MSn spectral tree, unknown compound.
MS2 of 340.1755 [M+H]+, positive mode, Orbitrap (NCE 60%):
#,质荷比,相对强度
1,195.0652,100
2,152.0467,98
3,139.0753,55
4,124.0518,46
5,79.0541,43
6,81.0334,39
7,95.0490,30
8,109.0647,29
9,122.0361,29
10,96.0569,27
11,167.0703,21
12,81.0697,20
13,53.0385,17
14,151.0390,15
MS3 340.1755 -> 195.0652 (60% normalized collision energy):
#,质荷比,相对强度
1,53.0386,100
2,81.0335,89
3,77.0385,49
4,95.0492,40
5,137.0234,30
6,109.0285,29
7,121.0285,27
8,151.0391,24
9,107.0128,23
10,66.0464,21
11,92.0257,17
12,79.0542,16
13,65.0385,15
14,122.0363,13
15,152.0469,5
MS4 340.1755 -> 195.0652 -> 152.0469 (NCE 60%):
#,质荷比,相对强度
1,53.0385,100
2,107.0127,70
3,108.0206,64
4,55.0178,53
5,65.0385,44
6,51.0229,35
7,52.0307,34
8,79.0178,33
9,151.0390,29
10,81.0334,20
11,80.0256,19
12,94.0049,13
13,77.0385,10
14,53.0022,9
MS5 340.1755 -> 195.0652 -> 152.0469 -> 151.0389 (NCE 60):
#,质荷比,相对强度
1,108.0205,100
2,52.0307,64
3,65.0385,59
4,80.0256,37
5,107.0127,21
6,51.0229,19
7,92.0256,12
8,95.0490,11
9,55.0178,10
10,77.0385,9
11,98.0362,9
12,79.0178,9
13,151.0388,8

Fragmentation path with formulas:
C17H26NO6+ -(C7H15NO2)-> C10H11O4+ -(C2H3O)-> C8H8O3+ -(H)-> C8H7O3+
FORMULA: C17H25NO6
SMILES: COc1cc(C(=O)NC(CC(C)C)C(=O)OC)cc(OC)c1OC
